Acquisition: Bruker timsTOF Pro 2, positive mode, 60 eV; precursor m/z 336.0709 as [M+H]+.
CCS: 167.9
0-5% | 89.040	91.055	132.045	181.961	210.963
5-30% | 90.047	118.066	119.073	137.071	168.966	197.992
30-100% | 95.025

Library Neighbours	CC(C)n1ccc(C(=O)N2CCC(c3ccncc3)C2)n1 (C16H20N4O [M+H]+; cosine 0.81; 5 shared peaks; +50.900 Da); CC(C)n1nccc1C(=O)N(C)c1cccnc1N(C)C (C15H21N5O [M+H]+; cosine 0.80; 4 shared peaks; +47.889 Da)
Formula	C15H18BrN3O
Fragments	197.992 C8H9BrN+; 137.071 C7H9N2O+; 119.073 C8H9N+; 118.066 C8H8N+; 95.025 C4H3N2O+
Smiles	CCCn1cc(C(=O)N(C)c2ccc(Br)cc2C)cn1
